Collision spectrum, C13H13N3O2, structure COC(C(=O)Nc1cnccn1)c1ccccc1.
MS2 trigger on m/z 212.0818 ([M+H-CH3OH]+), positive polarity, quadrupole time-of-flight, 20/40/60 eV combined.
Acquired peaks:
77.039 12 C6H5+
79.029 37 C4H3N2+
89.039 10 C7H5+
103.055 16 C8H7+
106.041 11 C5H4N3+
130.066 11
184.088 100 C11H10N3+
212.082 75 C12H10N3O+
